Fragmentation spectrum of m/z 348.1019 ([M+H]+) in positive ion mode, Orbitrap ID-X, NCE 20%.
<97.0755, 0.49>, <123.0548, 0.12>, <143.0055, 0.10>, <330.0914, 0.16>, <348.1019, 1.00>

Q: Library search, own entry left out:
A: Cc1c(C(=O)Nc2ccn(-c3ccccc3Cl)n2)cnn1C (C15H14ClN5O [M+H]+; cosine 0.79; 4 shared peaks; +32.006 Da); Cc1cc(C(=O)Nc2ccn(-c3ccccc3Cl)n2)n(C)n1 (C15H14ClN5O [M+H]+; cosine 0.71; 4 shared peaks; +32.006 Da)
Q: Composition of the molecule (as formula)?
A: C16H15ClFN5O
Q: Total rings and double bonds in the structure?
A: 11
Q: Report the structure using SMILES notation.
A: c1cn(Cc2c(F)cccc2Cl)nc1NC(=O)c1cn(C)nc1C
